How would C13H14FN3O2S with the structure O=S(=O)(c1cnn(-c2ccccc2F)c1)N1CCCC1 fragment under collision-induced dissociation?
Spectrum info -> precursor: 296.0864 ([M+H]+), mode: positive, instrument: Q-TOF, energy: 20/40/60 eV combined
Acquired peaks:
70.0660[0.073] 75.0236[0.028] 83.0297[0.068] 95.0297[0.221]
102.0346[0.026] 107.0297[0.098] 122.0409[0.674] 133.0456[0.407]
134.0448[0.061] 161.0519[0.119] 225.0142[1.000] 296.0871[0.780]
CCS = 164.4
